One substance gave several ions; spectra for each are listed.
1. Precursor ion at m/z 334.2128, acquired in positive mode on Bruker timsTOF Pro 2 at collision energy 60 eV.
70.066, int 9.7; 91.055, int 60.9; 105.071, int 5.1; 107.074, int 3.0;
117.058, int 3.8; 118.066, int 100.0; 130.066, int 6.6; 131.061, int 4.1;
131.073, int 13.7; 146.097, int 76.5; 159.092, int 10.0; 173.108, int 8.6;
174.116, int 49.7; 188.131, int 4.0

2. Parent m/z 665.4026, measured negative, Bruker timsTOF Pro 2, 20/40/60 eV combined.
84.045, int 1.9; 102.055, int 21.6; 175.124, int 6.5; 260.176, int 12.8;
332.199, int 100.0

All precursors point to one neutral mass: 333.2055 from 334.2128 as [M+H]+, 333.2049 from 665.4026 as [2M-H]-.
{"formula": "C18H27N3O3", "fragments": "from the [2M-H]- precursor, 332.199 C18H26N3O3-, 260.176 C15H22N3O-, 175.124 C11H15N2-, 102.055 C4H8NO2-", "smiles": "Cc1cccc(N2CCN(CCC(=O)N(C)CCC(=O)O)CC2)c1", "name": "3-{N-methyl-3-[4-(3-methylphenyl)piperazin-1-yl]propanamido}propanoic acid"}
